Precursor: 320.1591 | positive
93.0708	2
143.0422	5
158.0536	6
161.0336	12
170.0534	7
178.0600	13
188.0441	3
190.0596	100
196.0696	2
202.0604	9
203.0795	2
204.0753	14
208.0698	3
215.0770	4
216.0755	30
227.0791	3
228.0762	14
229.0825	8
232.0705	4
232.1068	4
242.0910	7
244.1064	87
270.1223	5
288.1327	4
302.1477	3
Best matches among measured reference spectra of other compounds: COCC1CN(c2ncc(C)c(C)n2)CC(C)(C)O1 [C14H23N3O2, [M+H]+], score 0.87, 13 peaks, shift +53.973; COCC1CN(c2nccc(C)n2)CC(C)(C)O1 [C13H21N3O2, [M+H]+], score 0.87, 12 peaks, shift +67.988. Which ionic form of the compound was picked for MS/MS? [M+H]+. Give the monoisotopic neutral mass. 319.1508. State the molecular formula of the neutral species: C14H20F3N3O2. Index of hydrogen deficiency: 5. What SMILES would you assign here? COCC1CN(c2nc(C)cc(C(F)(F)F)n2)CC(C)(C)O1. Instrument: Bruker timsTOF Pro 2. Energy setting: 40 eV. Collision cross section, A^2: 166.9.
